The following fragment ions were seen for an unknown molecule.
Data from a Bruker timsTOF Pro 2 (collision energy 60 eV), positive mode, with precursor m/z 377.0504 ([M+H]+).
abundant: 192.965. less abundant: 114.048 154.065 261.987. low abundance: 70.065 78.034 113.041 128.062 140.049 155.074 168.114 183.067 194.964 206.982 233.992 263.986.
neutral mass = 376.0423
precursor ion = C17H18BrN2O3+
fragments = 261.987 C12H9BrNO+; 183.067 C12H9NO+; 155.074 C11H9N+; 154.065 C11H8N+
formula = C17H17BrN2O3
rdbe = 10
groups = carboxylic acid; amide; benzene ring; pyrrolidine; aryl bromide
smiles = Cn1c(C(=O)N2CCC(C(=O)O)C2)ccc1-c1ccc(Br)cc1
